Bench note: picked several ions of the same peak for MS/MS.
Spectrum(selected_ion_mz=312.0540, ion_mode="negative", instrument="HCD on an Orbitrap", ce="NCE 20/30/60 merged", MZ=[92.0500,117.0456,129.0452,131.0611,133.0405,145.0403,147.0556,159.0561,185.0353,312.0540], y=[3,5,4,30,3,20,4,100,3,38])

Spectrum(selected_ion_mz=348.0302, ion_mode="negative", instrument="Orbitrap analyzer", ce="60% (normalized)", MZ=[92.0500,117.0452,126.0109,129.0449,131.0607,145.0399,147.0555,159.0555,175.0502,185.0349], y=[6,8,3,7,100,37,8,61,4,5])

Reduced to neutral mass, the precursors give 313.0613 from 312.0540 as [M-H]-; 313.0608 from 348.0302 as [M+Cl]-.
- Formula: C16H12ClN3O2
- MS2 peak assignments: from the [M+Cl]- precursor, 159.0555 C9H7N2O-; 147.0555 C8H7N2O-; 145.0399 C8H5N2O-; 131.0607 C8H7N2-; 117.0452 C7H5N2-
- Structural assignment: O=C(Cn1c(=O)cnc2ccccc21)Nc1ccc(Cl)cc1
